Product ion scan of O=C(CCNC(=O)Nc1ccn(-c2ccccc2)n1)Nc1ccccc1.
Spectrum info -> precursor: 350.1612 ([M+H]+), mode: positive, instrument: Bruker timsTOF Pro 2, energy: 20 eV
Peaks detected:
94.0655   22 (C6H8N+) | 160.0873   38 (C9H10N3+) | 165.1024   76 (C9H13N2O+) | 186.0668   100 (C10H8N3O+) | 191.0821   7 (C10H11N2O2+) | 203.0930   9 (C10H11N4O+) | 215.0933   16 (C11H11N4O+) | 257.1035   50 (C13H13N4O2+).
